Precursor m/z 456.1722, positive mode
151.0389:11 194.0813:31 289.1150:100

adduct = [M]+
formula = C28H27NO3P+
groups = amide; phenol; methoxy; benzene ring
smiles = COc1cc(C(=O)NCC[P+](c2ccccc2)(c2ccccc2)c2ccccc2)ccc1O
instrument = Orbitrap ID-X
collision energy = NCE 45%
